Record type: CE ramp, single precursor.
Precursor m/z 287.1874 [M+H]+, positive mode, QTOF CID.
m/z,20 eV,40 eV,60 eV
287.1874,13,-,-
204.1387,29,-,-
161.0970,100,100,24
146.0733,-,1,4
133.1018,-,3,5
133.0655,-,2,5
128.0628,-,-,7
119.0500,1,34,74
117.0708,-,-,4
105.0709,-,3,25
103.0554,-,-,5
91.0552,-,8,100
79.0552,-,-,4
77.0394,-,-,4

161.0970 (C11H13O+) rules the low-energy spectrum, and 91.0552 (C7H7+) rules the high-energy one.
FRAGMENTS: 204.1387 C13H18NO+; 161.0970 C11H13O+; 119.0500 C8H7O+; 105.0709 C8H9+; 91.0552 C7H7+
FORMULA: C16H22N4O
SMILES: CN(Cc1cccc2c1OC(C)(C)C2)Cc1nncn1C
